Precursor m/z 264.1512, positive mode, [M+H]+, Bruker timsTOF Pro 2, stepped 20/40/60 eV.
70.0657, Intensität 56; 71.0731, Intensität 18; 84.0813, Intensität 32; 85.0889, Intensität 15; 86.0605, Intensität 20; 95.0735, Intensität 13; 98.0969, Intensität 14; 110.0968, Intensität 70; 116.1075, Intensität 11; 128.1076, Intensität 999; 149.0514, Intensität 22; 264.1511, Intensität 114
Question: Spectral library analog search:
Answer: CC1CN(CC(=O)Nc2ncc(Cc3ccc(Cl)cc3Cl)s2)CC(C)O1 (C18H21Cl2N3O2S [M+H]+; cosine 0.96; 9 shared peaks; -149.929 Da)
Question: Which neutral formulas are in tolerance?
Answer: C16H22ClN (-0.6 ppm), C14H18FN3O (+2.0 ppm), C12H23FNO2P (-4.3 ppm), C9H18F5N3 (+7.0 ppm); 10 CHNOPSFCl formulas within 10 ppm
Question: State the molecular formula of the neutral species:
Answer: C14H18FN3O
Question: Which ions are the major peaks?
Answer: 128.1076 C7H14NO+; 110.0968 C7H12N+; 84.0813 C5H10N+; 70.0657 C4H8N+
Question: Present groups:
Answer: tertiary amine, benzene ring, morpholine, imidazole, aryl fluoride
Question: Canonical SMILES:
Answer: CC1CN(Cc2nc3c(F)cccc3[nH]2)CC(C)O1
